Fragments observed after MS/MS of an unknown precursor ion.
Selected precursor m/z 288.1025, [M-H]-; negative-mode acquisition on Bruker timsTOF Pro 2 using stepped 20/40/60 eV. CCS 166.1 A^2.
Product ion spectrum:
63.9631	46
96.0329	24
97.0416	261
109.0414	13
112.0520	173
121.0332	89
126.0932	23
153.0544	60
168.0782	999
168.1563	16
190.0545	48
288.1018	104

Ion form [M-H]-; neutral M computed as 288.1025 + 1.0073 = 289.1098.
10 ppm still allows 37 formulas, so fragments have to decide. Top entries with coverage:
C9H13F2N7O2 -0.4 ppm, 96%
C11H19N3O4S +0.5 ppm, 99%
C10H22F2NO2PS +7.2 ppm, 99%
Tied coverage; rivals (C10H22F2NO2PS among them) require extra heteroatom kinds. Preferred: C11H19N3O4S, +0.5 ppm, RDBE 4.
Consistent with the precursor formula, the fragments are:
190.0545 C7H12NO3S-, loss of C4H6N2O
168.0782 C7H10N3O2-, loss of C4H8O2S
121.0332 C4H9O2S-, loss of C7H9N3O2
97.0416 C4H5N2O-, loss of C7H13NO3S
63.9631 O2S-, loss of C11H18N3O2
Compound: CCCCS(=O)(=O)N(C)CC(=O)Nc1cc(C)on1; Formula: C11H19N3O4S
